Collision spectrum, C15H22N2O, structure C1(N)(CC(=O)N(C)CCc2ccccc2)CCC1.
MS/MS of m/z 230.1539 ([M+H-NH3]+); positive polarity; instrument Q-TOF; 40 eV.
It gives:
m/e|I(rel)|Ion
77.0386|17|C6H5+
79.0544|22|C6H7+
103.0544|16|C8H7+
105.0704|100|C8H9+
